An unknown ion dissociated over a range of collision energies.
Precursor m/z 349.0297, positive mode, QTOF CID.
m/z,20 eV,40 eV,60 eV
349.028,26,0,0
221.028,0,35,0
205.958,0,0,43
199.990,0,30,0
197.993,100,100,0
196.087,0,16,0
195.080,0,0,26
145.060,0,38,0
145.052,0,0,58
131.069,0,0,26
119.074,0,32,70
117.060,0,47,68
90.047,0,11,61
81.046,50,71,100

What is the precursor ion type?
[M+H]+
Exercise: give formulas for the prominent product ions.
145.052 C7H5N4+; 119.074 C8H9N+; 117.060 C8H7N+; 90.047 C7H6+; 81.046 C4H5N2+
What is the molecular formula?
C14H13BrN4O2
Identify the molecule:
2-(6-bromo-2,3-dihydro-1H-indol-1-yl)-2-oxo-N-[(1H-pyrazol-3-yl)methyl]acetamide
What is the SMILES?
O=C(NCc1cc[nH]n1)C(=O)N1CCc2ccc(Br)cc21
